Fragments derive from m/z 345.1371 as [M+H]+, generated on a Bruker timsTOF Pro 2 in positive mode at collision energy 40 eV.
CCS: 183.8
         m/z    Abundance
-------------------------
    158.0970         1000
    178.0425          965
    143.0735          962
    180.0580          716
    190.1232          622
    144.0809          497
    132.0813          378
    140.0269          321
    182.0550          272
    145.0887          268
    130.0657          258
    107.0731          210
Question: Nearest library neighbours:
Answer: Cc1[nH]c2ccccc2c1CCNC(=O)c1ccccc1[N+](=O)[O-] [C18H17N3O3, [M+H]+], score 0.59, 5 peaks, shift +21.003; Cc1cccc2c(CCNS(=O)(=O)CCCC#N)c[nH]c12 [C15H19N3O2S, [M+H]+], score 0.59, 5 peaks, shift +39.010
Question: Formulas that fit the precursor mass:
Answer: C15H22FN2O4P (-0.9 ppm), C19H21ClN2O2 (+1.9 ppm), C16H25Cl2F3 (+3.7 ppm), C25H16N2 (-4.4 ppm), C20H16N4O2 (+7.3 ppm); 74 CHNOPSFCl formulas within 10 ppm
Question: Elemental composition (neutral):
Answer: C19H21ClN2O2
Question: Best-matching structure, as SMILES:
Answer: COCc1cccc(NC2CCCN(c3ccccc3Cl)C2=O)c1
